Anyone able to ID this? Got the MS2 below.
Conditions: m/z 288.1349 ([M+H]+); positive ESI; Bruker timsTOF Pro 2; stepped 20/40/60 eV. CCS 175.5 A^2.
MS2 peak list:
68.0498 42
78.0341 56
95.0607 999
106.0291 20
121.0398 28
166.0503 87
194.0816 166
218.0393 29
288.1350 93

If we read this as [M+H]+, the neutral should be 288.1349 - 1.0073 = 287.1276 Da.
For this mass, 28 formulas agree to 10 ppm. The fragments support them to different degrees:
C8H17N9OS -0.2 ppm, 98%
C12H18FN3O4 -1.8 ppm, 98%
C15H17N3O3 +2.2 ppm, 98%
Coverage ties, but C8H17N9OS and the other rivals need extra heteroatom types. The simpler C15H17N3O3 is right (+2.2 ppm; RDBE 9).
Which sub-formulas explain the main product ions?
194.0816 C10H12NO3+, loss of C5H6N2
166.0503 C8H8NO3+, loss of C7H10N2
95.0607 C5H7N2+, loss of C10H11NO3
78.0341 C5H4N+, loss of C10H14N2O3
Substructure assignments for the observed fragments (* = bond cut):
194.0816 *C(=O)c1[nH]c(C)c(C(=O)OCC)c1C
166.0503 *OC(=O)c1c(C)[nH]c(C(*)=O)c1C
95.0607 *Nc1cccnc1
78.0341 *c1cccnc1
Pretty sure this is ethyl 2,4-dimethyl-5-[(pyridin-3-yl)carbamoyl]-1H-pyrrole-3-carboxylate, C15H17N3O3, SMILES CCOC(=O)c1c(C)[nH]c(C(=O)Nc2cccnc2)c1C.
